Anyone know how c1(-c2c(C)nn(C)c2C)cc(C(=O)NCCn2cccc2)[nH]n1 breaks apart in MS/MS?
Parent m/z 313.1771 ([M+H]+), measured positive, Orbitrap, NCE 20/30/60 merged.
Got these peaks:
|peak_mz|rel_int|Ion|
|---|---|---|
|132.068|23||
|147.092|41||
|202.109|39|C10H12N5+|
|203.093|100|C10H11N4O+|
|246.135|75|C12H16N5O+|
|295.167|75|C16H19N6+|
|313.177|100|C16H21N6O+|
